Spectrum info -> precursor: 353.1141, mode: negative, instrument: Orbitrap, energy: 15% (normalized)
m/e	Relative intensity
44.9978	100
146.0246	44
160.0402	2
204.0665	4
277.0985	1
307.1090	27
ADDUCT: [M+HCOO]-
FORMULA: C18H16N2O3
FRAGMENTS: 307.1090 C18H15N2O3-, 146.0246 C8H4NO2-, 44.9978 CHO2-
SMILES: N#Cc1cccc(C(=O)OCC(=O)NCCc2ccccc2)c1
